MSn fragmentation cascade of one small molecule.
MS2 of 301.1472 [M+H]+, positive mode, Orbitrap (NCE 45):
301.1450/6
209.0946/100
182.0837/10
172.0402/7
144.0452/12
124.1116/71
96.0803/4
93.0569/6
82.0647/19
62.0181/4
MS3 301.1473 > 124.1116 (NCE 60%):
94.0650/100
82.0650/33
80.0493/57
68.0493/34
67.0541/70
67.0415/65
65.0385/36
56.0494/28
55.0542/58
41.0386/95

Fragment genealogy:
C16H21N4S+ -(C8H7N3S)-> C8H14N+
Write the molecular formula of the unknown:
C16H20N4S
What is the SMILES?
CC1CC(Nc2nc(-c3ccccc3)ns2)CN1C1CC1
